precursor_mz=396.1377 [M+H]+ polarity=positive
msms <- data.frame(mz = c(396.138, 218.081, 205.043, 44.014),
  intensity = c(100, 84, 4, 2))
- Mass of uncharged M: 395.1304
- Possible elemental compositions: C21H21N3O3S (+0.2 ppm), C18H25ClF3NOS (+1.7 ppm), C15H23ClF5NO3 (+4.5 ppm), C14H25ClF3NO6 (-4.6 ppm); 69 CHNOPSFCl formulas within 5 ppm
- Neutral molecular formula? C21H21N3O3S
- Translate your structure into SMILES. COc1cccc2cc(C(=O)NCCn3nc(C)c(-c4ccsc4)c3C)oc12
- Which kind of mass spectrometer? Orbitrap ID-X
- CE: NCE 20
